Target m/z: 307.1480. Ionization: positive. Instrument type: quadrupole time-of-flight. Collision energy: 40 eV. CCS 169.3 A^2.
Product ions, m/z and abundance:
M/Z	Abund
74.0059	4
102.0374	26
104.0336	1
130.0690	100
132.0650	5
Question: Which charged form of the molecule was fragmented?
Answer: [M+H]+
Question: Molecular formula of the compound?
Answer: C16H22N2O2S
Question: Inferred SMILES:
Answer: c1ccc2c(c1O)N(C(=O)C(C)N1CCSCC1)CCC2
